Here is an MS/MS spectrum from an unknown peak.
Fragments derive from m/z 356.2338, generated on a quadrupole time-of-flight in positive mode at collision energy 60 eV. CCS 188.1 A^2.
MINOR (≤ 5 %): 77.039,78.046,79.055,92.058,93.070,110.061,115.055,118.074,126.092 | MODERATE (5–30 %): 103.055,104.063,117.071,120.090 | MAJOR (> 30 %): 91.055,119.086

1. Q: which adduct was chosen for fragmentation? [M+H]+
2. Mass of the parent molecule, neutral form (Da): 355.2260
3. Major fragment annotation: 119.086 C9H11+; 117.071 C9H9+; 91.055 C7H7+
4. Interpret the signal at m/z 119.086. C9H11+
5. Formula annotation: C21H29N3O2
6. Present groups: urea, benzene ring
7. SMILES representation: C(C)c1ccc(CN(C(=O)NCc2c(CC)noc2CC)C2CC2)cc1
